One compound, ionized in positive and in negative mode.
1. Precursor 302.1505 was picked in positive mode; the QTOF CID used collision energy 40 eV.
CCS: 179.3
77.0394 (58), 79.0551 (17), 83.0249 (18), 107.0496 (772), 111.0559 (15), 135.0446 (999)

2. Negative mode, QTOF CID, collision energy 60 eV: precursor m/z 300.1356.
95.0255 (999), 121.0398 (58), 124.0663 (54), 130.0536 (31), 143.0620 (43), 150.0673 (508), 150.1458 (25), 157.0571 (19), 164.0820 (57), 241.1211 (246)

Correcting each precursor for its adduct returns 301.1432 from 302.1505 as [M+H]+, 301.1429 from 300.1356 as [M-H]-.
formula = C16H19N3O3
fragments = from the [M-H]- precursor, 164.0820 C8H10N3O-; 150.0673 C7H8N3O-; 124.0663 C6H8N2O-; 121.0398 C6H5N2O-; 95.0255 C4H3N2O-
smiles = Cc1noc(C2CCCN(Cc3ccc(C(=O)O)cc3)C2)n1
